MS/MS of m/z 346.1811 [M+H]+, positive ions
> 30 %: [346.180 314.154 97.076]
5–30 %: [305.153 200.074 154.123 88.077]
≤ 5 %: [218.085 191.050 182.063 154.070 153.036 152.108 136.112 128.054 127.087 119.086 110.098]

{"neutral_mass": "345.1722", "candidate_formulas": "C12H26ClF2N5O2 (-1.4 ppm), C17H25F2NO4 (-3.9 ppm), C15H27N3O4S (+4.6 ppm), C18H23F4NO (+6.5 ppm), C17H28ClNO4 (+9.1 ppm); 44 CHNOPSFCl formulas within 10 ppm", "formula": "C15H27N3O4S", "smiles": "COCCN(CCC#N)S(=O)(=O)N1CCCC2(CCOCC2)C1", "instrument": "Bruker timsTOF Pro 2", "collision_energy": "20 eV"}
